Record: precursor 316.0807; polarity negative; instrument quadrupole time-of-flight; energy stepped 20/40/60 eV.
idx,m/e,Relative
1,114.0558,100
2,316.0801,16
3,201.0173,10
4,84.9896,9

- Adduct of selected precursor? [M-H]-
- What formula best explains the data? C14H14F3NO4
- Formula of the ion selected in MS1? C14H13F3NO4-
- Proposed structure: O=C(O)C1CCN(C(=O)Cc2ccc(OC(F)(F)F)cc2)C1
